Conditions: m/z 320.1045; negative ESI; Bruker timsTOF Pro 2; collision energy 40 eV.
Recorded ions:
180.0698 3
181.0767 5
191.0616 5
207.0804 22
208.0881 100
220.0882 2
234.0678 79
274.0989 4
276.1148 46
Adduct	[M-H]-
Neutral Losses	CO2 (carbon dioxide) to 276.1148; CH2O2 (formic acid (or H2O + CO)) to 274.0989
Formula	C18H15N3O3
Smiles	c1ccc(-c2nc3ccccc3[nH]2)cc1NC(=O)C1CC1C(=O)O
